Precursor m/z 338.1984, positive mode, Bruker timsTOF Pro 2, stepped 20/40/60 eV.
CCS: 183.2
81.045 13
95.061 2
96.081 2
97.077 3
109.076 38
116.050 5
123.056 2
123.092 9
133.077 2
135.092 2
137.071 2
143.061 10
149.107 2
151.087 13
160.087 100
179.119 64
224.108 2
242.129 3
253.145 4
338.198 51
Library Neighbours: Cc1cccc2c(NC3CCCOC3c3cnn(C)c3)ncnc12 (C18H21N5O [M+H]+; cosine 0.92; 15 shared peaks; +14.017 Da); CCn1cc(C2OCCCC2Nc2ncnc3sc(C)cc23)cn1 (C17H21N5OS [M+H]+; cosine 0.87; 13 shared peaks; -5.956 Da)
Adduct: [M+H]+
Formula: C19H23N5O
Precursor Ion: C19H24N5O+
Fragments: 179.119 C10H15N2O+, 160.087 C9H10N3+, 151.087 C8H11N2O+, 143.061 C9H7N2+, 123.092 C7H11N2+, 116.050 C8H6N+, 109.076 C6H9N2+, 81.045 C4H5N2+
Smiles: c12ncnc(NC3CCCOC3c3cnn(CC)c3)c1cccc2C
